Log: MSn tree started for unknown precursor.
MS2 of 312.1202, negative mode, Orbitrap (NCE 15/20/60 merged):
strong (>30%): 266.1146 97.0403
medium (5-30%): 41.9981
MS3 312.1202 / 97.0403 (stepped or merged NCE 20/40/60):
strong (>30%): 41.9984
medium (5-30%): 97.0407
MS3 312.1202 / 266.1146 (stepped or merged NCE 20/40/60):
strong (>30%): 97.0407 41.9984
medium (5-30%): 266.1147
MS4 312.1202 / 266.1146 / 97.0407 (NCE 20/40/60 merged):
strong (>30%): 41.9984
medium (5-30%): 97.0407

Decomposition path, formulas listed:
C13H18N3O6-, minus C9H13NO5 gives C4H5N2O-
C13H18N3O6-, minus CH2O2 gives C12H16N3O4-, minus C8H11NO3 gives C4H5N2O-
{"adduct": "[M+HCOO]-", "formula": "C12H17N3O4", "smiles": "n1oc(NC(=O)NCC2CC3COCC3O2)cc1C"}
